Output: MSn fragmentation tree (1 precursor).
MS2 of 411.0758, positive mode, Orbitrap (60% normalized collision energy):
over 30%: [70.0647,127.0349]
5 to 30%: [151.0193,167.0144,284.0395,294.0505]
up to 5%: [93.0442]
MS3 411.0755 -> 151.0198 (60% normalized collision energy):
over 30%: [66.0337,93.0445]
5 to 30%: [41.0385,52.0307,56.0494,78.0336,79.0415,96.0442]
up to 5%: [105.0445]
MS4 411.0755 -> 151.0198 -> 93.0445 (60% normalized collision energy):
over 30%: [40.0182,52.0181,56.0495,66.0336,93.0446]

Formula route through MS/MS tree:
C17H17F2N4O2S2+ -(C11H12F2NO2S)-> C6H5N3S+
What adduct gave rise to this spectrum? [M+H]+. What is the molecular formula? C17H16F2N4O2S2. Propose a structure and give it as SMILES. N1(S(=O)(=O)c2cccn3c(SCc4cc(F)cc(F)c4)nnc23)CCCC1. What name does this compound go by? 1-[(3-{[(3,5-DIFLUOROPHENYL)METHYL]SULFANYL}-[1,2,4]TRIAZOLO[4,3-A]PYRIDIN-8-YL)SULFONYL]PYRROLIDINE.
